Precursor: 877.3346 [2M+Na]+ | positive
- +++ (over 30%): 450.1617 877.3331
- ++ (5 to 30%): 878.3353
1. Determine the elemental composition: C20H24F3N3O4
2. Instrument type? Bruker timsTOF Pro 2
3. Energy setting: 20 eV
4. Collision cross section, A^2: 279.5
